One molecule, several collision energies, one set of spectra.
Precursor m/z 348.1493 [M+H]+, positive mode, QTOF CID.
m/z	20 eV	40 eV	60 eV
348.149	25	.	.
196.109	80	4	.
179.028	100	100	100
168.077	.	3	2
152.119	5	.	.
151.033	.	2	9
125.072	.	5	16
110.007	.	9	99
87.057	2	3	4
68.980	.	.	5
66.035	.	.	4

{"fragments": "196.109 C9H14N3O2+, 179.028 C8H7N2OS+, 125.072 C6H9N2O+", "formula": "C16H21N5O2S", "smiles": "Cc1nn(C)c2sc(C(=O)N3CCC(N4CCNC4=O)CC3)cc12"}
